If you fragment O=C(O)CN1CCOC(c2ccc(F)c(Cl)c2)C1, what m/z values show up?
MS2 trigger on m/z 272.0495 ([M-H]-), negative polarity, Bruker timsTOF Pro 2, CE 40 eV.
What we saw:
mzs = [80.051, 152.994, 171.002, 172.079, 173.082, 186.987, 198.053];
intensities = [23, 81, 100, 49, 80, 3, 3];
CCS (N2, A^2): 173.4
